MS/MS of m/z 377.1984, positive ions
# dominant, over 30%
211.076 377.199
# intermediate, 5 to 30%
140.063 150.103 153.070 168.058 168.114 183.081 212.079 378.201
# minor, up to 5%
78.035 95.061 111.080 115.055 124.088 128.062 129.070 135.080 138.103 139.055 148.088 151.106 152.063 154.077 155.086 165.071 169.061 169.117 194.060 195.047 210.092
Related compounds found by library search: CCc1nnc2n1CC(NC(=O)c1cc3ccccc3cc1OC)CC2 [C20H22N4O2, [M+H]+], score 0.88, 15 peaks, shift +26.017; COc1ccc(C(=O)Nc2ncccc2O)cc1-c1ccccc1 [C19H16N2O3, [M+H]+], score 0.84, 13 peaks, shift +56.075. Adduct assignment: [M+H]+. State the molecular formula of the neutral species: C22H24N4O2. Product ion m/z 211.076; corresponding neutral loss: C8H14N4. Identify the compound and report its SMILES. CCc1nc2n(n1)CC(NC(=O)c1ccc(OC)c(-c3ccccc3)c1)CC2. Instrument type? Bruker timsTOF Pro 2. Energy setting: stepped 20/40/60 eV. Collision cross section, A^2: 204.1.
